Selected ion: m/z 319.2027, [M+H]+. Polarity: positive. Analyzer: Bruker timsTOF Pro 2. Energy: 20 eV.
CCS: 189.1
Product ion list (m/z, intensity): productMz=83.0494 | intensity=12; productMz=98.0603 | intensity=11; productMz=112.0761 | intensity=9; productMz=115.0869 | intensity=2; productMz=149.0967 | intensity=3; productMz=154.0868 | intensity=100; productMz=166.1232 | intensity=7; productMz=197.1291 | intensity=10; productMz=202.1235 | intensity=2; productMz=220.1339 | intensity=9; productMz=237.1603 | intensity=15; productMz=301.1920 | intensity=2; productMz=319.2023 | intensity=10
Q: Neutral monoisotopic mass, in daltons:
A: 318.1943
Q: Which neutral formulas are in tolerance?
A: C16H31O4P (-1.8 ppm), C18H26N2O3 (+3.4 ppm), C12H27N6O2P (+6.6 ppm), C15H30N2O3S (-7.2 ppm), C13H24F2N6O (-8.0 ppm); 18 CHNOPSFCl formulas within 10 ppm
Q: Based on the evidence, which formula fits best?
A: C18H26N2O3
Q: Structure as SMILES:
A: Cc1cc(C)cc(OCCNC(=O)CCNC(=O)C2CC2C)c1
